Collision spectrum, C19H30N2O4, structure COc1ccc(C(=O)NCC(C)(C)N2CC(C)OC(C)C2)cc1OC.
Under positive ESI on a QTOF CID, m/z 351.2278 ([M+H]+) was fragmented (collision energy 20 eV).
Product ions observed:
peaks = [(116.107,6),(165.055,28),(236.129,100),(351.229,98)]
CCS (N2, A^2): 192.5
